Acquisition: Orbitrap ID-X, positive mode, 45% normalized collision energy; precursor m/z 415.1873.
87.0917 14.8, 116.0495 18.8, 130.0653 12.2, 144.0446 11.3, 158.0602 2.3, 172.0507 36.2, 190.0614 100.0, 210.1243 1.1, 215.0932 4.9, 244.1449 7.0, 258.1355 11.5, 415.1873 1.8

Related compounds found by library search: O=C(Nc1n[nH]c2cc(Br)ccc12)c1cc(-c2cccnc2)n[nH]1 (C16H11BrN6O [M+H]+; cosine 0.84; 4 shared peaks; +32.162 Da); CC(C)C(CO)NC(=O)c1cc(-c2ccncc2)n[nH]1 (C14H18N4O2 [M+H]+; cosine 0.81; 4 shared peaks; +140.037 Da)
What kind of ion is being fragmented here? [M+H]+
Elemental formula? C23H22N6O2
Write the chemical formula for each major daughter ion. 190.0614 C9H8N3O2+; 172.0507 C9H6N3O+; 130.0653 C9H8N+; 116.0495 C8H6N+; 87.0917 C4H11N2+
Q: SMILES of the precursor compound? O=C(Cc1c[nH]c2ccccc12)N1CCN(C(=O)c2cc(-c3ccncc3)n[nH]2)CC1
Compound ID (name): 2-(1H-INDOL-3-YL)-1-{4-[5-(PYRIDIN-4-YL)-1H-PYRAZOLE-3-CARBONYL]PIPERAZIN-1-YL}ETHAN-1-ONE
